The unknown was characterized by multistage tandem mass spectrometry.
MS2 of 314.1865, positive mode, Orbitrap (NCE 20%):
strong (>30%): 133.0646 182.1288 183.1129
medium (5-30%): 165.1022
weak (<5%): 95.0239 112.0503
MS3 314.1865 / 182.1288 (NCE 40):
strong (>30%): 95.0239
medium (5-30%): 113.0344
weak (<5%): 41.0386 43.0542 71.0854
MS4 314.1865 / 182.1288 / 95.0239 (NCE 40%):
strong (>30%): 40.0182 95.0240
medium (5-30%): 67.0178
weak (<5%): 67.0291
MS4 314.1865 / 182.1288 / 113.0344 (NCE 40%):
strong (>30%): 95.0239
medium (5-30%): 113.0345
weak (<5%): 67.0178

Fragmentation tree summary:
C18H24N3O2+, minus C9H8O gives C9H16N3O+, minus C5H13N gives C4H3N2O+
Q: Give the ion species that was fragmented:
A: [M+H]+
Q: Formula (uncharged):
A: C18H23N3O2
Q: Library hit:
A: N-[(1S,2R)-2-hydroxy-2,3-dihydro-1H-inden-1-yl]-1-(pentan-3-yl)-1H-pyrazole-3-carboxamide
Q: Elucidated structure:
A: CCC(CC)n1ccc(C(=O)NC2c3ccccc3CC2O)n1
